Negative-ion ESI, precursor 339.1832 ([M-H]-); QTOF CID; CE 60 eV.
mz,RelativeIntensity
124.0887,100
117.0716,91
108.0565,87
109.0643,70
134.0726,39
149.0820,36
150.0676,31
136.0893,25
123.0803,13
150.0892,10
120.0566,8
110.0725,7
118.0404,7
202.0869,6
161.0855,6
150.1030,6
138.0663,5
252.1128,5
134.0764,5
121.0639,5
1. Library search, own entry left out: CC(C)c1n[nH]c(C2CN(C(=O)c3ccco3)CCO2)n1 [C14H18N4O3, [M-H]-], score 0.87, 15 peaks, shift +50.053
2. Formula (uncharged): C19H24N4O2
3. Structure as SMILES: CC(C)c1n[nH]c(C2CN(C(=O)c3ccc4c(c3)CCC4)CCO2)n1
